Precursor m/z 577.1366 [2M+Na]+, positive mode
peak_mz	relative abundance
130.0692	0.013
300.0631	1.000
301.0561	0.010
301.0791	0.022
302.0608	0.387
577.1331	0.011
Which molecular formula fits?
C12H12ClN5O
Tentative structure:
O=C(Nc1nnc2n1CCCC2)c1ccc(Cl)cn1
MS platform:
Bruker timsTOF Pro 2
Which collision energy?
stepped 20/40/60 eV
CCS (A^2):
245.7
